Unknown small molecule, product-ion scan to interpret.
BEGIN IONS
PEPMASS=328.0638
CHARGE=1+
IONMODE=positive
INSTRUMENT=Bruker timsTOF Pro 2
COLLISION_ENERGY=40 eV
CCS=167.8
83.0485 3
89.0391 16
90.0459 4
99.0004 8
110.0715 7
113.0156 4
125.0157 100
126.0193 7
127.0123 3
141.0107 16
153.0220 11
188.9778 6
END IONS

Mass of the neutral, [M+H]+ basis: 328.0638 - 1.0073 = 327.0565 Da
Taking C12H14ClN5O2S from the 78 candidates at 10 ppm (+2.6 ppm error, RDBE 8).
Consistent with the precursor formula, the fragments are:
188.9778 C7H6ClO2S+, loss of C5H9N5
125.0157 C7H6Cl+, loss of C5H9N5O2S; chlorobenzyl
113.0156 C6H6Cl+, loss of C6H9N5O2S
110.0715 C5H8N3+, loss of C7H7ClN2O2S
89.0391 C7H5+, loss of C5H10ClN5O2S
Suggested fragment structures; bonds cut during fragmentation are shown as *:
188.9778 *S(=O)(=O)c1ccc(C)cc1Cl
125.0157 *c1ccc(C)cc1Cl
113.0156 *c1ccc(*)c(Cl)c1
89.0391 *c1ccc(C)cc1*
Candidate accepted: c1(Cl)cc(C)ccc1S(=O)(=O)N1CCC(c2nn[nH]n2)C1, C12H14ClN5O2S.
